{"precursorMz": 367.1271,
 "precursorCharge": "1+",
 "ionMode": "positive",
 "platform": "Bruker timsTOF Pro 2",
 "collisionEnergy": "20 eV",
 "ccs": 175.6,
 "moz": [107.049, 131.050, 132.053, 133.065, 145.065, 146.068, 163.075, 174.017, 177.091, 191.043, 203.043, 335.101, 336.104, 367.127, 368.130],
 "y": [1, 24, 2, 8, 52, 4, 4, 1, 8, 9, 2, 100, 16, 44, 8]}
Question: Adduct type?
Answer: [M+H]+
Question: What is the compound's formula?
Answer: C18H17F3N2O3
Question: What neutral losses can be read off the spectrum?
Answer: CH4O (methanol) to 335.101
Question: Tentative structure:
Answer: COCC1(NC(=O)c2cccc(C(F)(F)F)n2)COc2ccccc2C1
